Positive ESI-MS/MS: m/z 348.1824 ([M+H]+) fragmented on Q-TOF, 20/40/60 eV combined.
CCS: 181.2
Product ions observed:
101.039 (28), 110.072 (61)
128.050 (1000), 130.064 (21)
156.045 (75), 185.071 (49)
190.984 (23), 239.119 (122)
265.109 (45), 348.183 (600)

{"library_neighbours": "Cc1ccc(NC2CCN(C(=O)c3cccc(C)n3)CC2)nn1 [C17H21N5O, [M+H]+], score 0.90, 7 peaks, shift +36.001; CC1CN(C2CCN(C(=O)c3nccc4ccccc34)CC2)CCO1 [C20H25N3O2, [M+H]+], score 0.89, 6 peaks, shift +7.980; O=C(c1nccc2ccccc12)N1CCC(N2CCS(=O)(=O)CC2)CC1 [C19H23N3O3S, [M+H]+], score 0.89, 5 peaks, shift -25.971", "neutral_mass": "347.1746", "formula": "C20H21N5O", "smiles": "Cc1ccc(NC2CCN(C(=O)c3nccc4ccccc34)CC2)nn1"}
